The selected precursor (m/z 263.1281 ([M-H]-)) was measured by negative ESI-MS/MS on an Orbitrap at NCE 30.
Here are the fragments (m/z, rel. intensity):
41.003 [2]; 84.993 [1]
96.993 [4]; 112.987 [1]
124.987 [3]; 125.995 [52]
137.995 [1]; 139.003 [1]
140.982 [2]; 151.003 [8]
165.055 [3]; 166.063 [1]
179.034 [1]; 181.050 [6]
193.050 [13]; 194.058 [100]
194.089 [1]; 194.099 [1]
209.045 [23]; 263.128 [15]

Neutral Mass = 264.1362
Formula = C15H20O4
Rdbe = 6
Np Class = Terpenoids / Meroterpenoids / Polyprenylated cyclic polyketides (Hop meroterpenoids)
Name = hulupinic acid
Smiles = CC(C)=CCC1(CC=C(C)C)C(=O)C(O)=C(O)C1=O
Main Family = Cannabaceae
